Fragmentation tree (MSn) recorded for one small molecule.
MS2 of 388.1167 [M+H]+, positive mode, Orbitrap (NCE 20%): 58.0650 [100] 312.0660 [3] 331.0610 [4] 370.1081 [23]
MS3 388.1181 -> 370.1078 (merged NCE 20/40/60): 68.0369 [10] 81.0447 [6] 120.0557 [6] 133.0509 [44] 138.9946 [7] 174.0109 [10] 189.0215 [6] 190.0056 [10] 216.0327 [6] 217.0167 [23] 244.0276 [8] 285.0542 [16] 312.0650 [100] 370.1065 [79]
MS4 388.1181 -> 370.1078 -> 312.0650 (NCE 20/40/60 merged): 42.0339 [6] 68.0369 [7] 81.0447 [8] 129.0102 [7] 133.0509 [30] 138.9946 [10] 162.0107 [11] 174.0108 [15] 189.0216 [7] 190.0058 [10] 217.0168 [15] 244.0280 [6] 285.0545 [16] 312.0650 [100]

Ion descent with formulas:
C18H19ClN5O3+ -(H2O)-> C18H17ClN5O2+ -(C3H6O)-> C15H11ClN5O+
Suggest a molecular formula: C18H18ClN5O3. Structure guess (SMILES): CC(CO)NC(=O)c1cc(-c2ccc(Cl)cc2)nn(-c2cnn(C)c2)c1=O.
